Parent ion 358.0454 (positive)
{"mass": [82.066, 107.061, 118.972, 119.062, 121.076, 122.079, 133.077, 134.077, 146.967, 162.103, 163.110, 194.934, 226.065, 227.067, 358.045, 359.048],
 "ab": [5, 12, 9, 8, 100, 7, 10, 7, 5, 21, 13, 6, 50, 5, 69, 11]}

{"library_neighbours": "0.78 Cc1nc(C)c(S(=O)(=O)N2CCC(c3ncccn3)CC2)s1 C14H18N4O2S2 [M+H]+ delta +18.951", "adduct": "[M+H]+", "neutral_mass": "357.0372", "candidate_formulas": "C19H7N3O5 (-1.3 ppm), C14H16ClN3O2S2 (+2.5 ppm), C11H12Cl2F3N5O (+2.9 ppm), C9H13F6N3OS2 (-6.4 ppm); 135 CHNOPSFCl formulas within 10 ppm", "formula": "C14H16ClN3O2S2", "precursor_ion": "C14H17ClN3O2S2+", "smiles": "Cc1cc(S(=O)(=O)N2CCC(c3ccncn3)CC2)sc1Cl", "instrument": "Bruker timsTOF Pro 2", "collision_energy": "stepped 20/40/60 eV", "ccs": "178.4"}
